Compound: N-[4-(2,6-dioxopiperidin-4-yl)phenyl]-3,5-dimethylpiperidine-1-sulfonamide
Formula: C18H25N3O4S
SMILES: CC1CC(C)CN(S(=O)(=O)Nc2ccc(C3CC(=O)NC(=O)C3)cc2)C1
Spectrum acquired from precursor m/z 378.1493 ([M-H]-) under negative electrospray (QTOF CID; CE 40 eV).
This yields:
mass_to_charge = [202.075, 378.151, 117.058, 336.138, 160.065, 201.067, 293.134, 266.036]
height = [100, 34, 26, 14, 13, 12, 10, 3]
ann = ["C11H10N2O2-", "C18H24N3O4S-", "C8H7N-", "C16H22N3O3S-", "C9H8N2O-", "C11H9N2O2-", "C15H21N2O2S-", ""]
